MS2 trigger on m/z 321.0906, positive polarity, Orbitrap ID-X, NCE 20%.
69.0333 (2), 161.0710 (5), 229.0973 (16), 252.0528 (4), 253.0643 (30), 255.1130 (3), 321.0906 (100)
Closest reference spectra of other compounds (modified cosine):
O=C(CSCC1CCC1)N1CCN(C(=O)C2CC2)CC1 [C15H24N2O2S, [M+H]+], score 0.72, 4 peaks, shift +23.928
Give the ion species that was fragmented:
[M+H]+
Which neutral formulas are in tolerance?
C15H16N2O4S (+0.8 ppm), C10H19F3N2O2S2 (-2.1 ppm), C16H9FN6O (+3.6 ppm); 43 CHNOPSFCl formulas within 5 ppm
Give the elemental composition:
C15H16N2O4S
Exercise: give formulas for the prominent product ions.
253.0643 C11H13N2O3S+; 229.0973 C13H13N2O2+; 161.0710 C9H9N2O+
Q: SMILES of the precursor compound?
Cc1ccc(N2CCCS2(=O)=O)cc1NC(=O)c1ccco1
